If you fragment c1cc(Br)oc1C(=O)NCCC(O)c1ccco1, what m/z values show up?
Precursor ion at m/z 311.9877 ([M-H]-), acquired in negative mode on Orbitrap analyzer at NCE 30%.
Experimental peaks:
78.918  1000 = Br-; 109.029  520 = C6H5O2-; 41.998  368 = CNO-; 44.014  287 = CH2NO-; 187.934  267 = C5H3BrNO2-; 160.040  118
